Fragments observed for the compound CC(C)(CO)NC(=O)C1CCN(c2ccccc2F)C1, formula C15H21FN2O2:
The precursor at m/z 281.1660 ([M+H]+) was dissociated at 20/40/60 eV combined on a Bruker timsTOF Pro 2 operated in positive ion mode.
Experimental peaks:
164.0877[100];281.1668[74];122.0404[57];263.1560[37];191.0986[29];192.0824[25];95.0295[19];162.0718[16];209.1090[12];124.0558[11];210.0932[8];72.0813[6];190.0663[6];102.0341[5];90.0915[4];109.0453[4]
Ion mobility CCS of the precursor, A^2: 166.9
